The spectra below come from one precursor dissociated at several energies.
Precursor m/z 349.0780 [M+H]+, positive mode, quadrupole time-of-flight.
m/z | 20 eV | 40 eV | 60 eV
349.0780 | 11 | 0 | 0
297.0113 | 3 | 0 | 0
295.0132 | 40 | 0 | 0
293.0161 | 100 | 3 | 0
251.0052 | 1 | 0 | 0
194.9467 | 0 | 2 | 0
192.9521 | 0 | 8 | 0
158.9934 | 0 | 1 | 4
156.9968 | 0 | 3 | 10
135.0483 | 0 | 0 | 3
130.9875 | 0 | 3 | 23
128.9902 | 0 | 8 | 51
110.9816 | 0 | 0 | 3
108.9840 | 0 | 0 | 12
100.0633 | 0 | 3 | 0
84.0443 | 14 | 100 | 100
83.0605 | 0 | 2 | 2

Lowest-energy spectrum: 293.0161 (C10H11ClFN2O3S+) on top. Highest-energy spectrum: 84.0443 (C4H6NO+) on top.
Fragment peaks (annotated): 293.0161 C10H11ClFN2O3S+, 128.9902 C6H3ClF+, 108.9840 C6H2Cl+, 84.0443 C4H6NO+. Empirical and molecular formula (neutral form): C14H18ClFN2O3S. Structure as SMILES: CC(C)(C)N1CC(NS(=O)(=O)c2cc(F)ccc2Cl)CC1=O.
